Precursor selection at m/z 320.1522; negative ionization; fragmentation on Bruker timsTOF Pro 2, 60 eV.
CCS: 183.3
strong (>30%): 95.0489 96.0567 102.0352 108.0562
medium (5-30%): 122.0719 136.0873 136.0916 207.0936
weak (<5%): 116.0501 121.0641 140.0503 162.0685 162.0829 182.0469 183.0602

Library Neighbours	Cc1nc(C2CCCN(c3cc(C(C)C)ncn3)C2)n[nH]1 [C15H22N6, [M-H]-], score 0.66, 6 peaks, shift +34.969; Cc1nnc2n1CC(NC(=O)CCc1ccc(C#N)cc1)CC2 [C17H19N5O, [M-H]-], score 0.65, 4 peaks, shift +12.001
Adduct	[M-H]-
Candidate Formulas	C18H19N5O (+1.6 ppm), C14H25ClFN3O2 (-7.6 ppm), C12H24ClN5O3 (+8.4 ppm), C15H23N5OS (-8.9 ppm); 27 CHNOPSFCl formulas within 10 ppm
Formula	C18H19N5O
Fragments	207.0936 C14H11N2-; 136.0873 C7H10N3-; 122.0719 C6H8N3-; 116.0501 C8H6N-; 108.0562 C5H6N3-; 102.0352 C7H4N-; 96.0567 C4H6N3-; 95.0489 C6H7O-
Name	N-[1-(4-cyanophenyl)cyclopropyl]-3-methyl-5H,6H,7H,8H-[1,2,4]triazolo[4,3-a]pyridine-6-carboxamide
Smiles	Cc1nnc2n1CC(C(=O)NC1(c3ccc(C#N)cc3)CC1)CC2
